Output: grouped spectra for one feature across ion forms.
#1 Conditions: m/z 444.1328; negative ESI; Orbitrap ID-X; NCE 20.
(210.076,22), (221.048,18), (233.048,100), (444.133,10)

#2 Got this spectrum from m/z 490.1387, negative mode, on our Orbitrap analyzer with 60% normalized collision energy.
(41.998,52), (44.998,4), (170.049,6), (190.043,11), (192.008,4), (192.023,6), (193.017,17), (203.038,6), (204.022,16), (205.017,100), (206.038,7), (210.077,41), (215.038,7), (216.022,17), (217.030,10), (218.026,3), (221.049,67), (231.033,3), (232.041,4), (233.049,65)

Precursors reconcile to 445.1401 from 444.1328 as [M-H]-, 445.1405 from 490.1387 as [M+HCOO]-.
Question: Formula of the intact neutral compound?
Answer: C22H24ClN3O5
Question: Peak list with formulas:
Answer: from the [M-H]- precursor, 233.048 C12H10ClN2O-, 221.048 C11H10ClN2O-, 210.076 C10H12NO4-
Question: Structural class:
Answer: Organoheterocyclic compounds > Piperidines
Question: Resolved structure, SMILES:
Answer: COc1cc(C(=O)N2CCC3(CC2)NC(=O)c2ccc(Cl)cc2N3)cc(OC)c1OC
Question: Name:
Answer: 7'-CHLORO-1-(3,4,5-TRIMETHOXYBENZOYL)-3',4'-DIHYDRO-1'H-SPIRO[PIPERIDINE-4,2'-QUINAZOLIN]-4'-ONE
